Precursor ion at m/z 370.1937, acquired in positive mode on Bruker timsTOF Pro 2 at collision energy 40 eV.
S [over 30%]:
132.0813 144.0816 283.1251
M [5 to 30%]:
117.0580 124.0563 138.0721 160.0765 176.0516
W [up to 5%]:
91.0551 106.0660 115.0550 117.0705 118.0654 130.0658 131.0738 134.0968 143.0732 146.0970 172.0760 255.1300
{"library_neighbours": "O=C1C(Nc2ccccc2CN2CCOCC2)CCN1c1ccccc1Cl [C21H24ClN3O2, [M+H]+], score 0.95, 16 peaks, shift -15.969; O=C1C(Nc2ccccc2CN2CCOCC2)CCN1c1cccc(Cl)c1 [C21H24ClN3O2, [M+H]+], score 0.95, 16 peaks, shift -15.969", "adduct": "[M+H]+", "candidate_formulas": "C13H23N9O4 (-2.4 ppm), C21H24FN3O2 (+3.2 ppm), C16H27N5O3S (+8.0 ppm), C19H23F4N3 (+9.8 ppm); 50 CHNOPSFCl formulas within 10 ppm", "formula": "C21H24FN3O2", "fragments": "283.1251 C17H16FN2O+; 255.1300 C16H16FN2+; 176.0516 C10H7FNO+; 172.0760 C11H10NO+; 138.0721 C8H9FN+; 132.0813 C9H10N+; 124.0563 C7H7FN+; 118.0654 C8H8N+", "neutral_losses": "C4H9NO (morpholine) to 283.1251", "rdbe": "11", "smiles": "O=C1C(Nc2ccccc2CN2CCOCC2)CCN1c1ccccc1F", "name": "1-(2-fluorophenyl)-3-({2-[(morpholin-4-yl)methyl]phenyl}amino)pyrrolidin-2-one"}
